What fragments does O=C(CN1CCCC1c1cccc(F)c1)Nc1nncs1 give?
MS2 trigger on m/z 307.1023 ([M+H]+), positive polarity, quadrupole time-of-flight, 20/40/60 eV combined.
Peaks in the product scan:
-----
x=109.045 y=39
x=129.070 y=4
x=133.046 y=2
x=134.053 y=6
x=147.061 y=4
x=149.077 y=45
x=161.077 y=4
x=178.103 y=100
x=206.098 y=4
x=307.103 y=29
-----
Collision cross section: 169.0
